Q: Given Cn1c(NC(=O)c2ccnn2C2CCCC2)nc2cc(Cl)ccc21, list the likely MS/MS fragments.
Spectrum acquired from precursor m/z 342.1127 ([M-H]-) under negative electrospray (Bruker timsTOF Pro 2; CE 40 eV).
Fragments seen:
+++ (> 30 %): 67.031 [C3H3N2-] 108.082 178.017 [C8H5ClN3-] 180.033 [C8H7ClN3-] 206.013 [C9H5ClN3O-] 274.049 [C12H9ClN5O-] 342.115 [C17H17ClN5O-]. ++ (5–30 %): 165.011 176.002 [C8H3ClN3-]. + (≤ 5 %): 204.031 324.103 [C17H15ClN5-].
